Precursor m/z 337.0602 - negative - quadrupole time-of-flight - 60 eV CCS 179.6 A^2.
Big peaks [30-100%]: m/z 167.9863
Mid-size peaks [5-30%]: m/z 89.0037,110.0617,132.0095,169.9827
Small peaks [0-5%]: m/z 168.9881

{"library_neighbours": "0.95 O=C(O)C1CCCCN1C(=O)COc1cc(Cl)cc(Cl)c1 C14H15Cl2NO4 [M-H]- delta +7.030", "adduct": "[M-H]-", "neutral_mass": "338.0669", "formula": "C15H15ClN2O5", "name": "2-[2-chloro-4-(4-cyanooxane-4-amido)phenoxy]acetic acid", "smiles": "N#CC1(C(=O)Nc2ccc(OCC(=O)O)c(Cl)c2)CCOCC1"}
